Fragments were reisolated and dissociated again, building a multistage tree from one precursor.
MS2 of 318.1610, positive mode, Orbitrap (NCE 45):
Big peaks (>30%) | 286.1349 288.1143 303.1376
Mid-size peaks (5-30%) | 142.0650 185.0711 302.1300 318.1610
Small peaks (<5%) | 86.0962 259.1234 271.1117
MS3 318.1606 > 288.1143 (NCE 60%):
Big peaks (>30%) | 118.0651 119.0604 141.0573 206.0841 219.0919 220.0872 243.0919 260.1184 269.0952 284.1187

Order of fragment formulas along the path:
C20H20N3O+ -(C2H6)-> C18H14N3O+
{"adduct": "[M+H]+", "formula": "C20H19N3O", "class": "Organoheterocyclic compounds > Pyrroles > Substituted pyrroles", "name": "Obatoclax", "smiles": "COc1cc(=C2C=c3ccccc3=N2)[nH]c1=Cc1[nH]c(C)cc1C"}
